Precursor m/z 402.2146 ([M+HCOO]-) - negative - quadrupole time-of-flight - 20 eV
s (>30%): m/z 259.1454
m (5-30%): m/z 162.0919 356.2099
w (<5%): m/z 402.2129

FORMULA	C19H27N5O2
PRECURSOR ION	C20H28N5O4-
FRAGMENTS	356.2099 C19H26N5O2-; 259.1454 C15H19N2O2-; 162.0919 C10H12NO-
SMILES	c1(CC2(O)CCCN(CC(=O)NCc3ccccc3C)C2)nncn1C
